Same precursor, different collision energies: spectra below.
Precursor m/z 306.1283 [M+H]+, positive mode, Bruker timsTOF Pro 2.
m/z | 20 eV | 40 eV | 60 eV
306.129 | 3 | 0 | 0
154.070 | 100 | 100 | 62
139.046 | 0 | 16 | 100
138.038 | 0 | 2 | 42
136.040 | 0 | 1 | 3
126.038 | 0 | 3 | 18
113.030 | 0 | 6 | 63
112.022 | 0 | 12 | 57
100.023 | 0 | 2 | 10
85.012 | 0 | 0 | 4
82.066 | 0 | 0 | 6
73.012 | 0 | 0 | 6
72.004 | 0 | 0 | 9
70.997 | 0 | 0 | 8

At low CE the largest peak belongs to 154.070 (C8H12NS+); by high CE, 139.046 (C7H9NS+) is largest.
Question: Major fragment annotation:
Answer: 154.070 C8H12NS+, 139.046 C7H9NS+, 138.038 C7H8NS+, 126.038 C6H8NS+, 100.023 C4H6NS+
Question: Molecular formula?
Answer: C15H19N3O2S
Question: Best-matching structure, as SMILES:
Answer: CCC(C)(NC(=O)c1cc(C2CC2)on1)c1nc(C)cs1
